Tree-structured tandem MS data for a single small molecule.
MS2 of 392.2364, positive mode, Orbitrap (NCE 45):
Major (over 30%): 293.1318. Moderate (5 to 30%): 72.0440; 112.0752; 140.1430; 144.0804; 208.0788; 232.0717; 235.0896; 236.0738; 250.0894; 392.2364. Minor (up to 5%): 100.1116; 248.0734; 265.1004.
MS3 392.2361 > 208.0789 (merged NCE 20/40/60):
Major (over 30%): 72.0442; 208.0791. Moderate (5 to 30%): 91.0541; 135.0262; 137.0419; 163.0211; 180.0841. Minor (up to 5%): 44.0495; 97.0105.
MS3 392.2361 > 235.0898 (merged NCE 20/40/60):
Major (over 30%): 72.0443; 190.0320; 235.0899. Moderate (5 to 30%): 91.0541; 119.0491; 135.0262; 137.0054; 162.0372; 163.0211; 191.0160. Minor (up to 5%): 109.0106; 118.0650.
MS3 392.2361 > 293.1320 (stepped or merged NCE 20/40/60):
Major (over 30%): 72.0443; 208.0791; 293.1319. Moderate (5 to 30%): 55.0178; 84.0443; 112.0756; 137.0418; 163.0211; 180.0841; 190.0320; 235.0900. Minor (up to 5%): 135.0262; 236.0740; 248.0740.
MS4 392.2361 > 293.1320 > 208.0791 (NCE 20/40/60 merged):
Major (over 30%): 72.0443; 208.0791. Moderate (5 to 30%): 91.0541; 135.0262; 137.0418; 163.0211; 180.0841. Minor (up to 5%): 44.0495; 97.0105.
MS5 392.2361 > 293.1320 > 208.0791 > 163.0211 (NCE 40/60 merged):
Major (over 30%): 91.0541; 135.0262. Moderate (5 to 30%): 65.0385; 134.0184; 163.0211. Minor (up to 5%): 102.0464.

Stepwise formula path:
C21H34N3O2S+ -(C10H20N2O)-> C11H14NOS+
C21H34N3O2S+ -(C9H19NO)-> C12H15N2OS+
C21H34N3O2S+ -(C6H13N)-> C15H21N2O2S+ -(C4H7NO)-> C11H14NOS+ -(C2H7N)-> C9H7OS+
ADDUCT	[M+H]+
FORMULA	C21H33N3O2S
SMILES	CC1CCN(CCCNC(=O)C2CCc3sc(C(=O)N(C)C)cc3C2)CC1
NAME	N2,N2-DIMETHYL-N5-[3-(4-METHYLPIPERIDIN-1-YL)PROPYL]-4,5,6,7-TETRAHYDRO-1-BENZOTHIOPHENE-2,5-DICARBOXAMIDE
